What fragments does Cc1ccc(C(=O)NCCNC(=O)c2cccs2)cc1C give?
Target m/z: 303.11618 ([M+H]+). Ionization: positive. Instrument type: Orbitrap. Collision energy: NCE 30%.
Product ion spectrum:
tall (above 30% of base peak): 133.06436 [C9H9O+]
medium (5-30%): 139.05501; 153.04759 [C7H9N2S+]; 154.03171 [C7H8NOS+]
short (below 5%): 62.01810; 165.00674; 175.12264 [C11H15N2+]; 176.10681 [C11H14NO+]
